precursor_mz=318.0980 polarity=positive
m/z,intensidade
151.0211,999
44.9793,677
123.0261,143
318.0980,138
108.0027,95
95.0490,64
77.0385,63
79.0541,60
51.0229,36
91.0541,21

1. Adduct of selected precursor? [M+H]+
2. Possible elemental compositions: C17H19NOS2 (-0.3 ppm), C8H17ClFN5O5 (+1.6 ppm), C11H16ClF4N3O (-3.4 ppm); 26 CHNOPSFCl formulas within 5 ppm
3. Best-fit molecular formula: C17H19NOS2
4. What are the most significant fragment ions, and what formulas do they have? 151.0211 C8H7OS+; 123.0261 C7H7S+; 44.9793 CHS+
5. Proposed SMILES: CSc1ccccc1C(=O)N1CCC(c2cccs2)CC1
6. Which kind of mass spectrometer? Orbitrap ID-X, MSn scans merged into one pseudo-MS2
7. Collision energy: stepped or merged NCE 20/30/40/60
